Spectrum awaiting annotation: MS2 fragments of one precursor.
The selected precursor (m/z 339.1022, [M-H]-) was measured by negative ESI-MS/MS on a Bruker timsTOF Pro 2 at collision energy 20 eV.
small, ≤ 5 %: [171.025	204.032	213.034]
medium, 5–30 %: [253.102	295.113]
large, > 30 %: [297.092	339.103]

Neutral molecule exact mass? 340.1093. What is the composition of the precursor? C15H19N2O5S-. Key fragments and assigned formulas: 297.092 C13H17N2O4S-, 295.113 C14H19N2O3S-, 253.102 C12H17N2O2S-. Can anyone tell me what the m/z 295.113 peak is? C14H19N2O3S-. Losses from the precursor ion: C2H2O (ketene) to 297.092, CO2 (carbon dioxide) to 295.113. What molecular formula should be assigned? C15H20N2O5S. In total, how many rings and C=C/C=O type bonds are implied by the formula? 7. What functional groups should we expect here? carboxylic acid; amide; sulfonamide; benzene ring; pyrrolidine. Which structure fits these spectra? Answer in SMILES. CC(=O)Nc1ccc(S(=O)(=O)N2CCCC2CCC(=O)O)cc1.
